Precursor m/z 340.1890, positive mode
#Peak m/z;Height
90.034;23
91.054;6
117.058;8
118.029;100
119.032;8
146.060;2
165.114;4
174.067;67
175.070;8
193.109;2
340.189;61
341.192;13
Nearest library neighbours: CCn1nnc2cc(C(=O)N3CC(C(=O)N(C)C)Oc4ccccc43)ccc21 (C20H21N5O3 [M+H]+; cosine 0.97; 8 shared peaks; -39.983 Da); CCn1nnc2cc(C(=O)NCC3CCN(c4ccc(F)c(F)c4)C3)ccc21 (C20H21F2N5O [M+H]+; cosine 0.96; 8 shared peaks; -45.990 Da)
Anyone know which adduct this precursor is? [M+H]+
Exact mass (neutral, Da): 339.1808
Formula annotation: C17H21N7O
Assigned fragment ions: 174.067 C9H8N3O+; 165.114 C8H13N4+; 90.034 C6H4N+
Can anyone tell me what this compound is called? 1-ethyl-5-[4-(4-methyl-4H-1,2,4-triazol-3-yl)piperidine-1-carbonyl]-1H-1,2,3-benzotriazole
Proposed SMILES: n1ncn(C)c1C1CCN(C(=O)c2ccc3c(c2)nnn3CC)CC1
Instrument: Bruker timsTOF Pro 2
CE: 20/40/60 eV combined
Collision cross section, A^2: 185.8
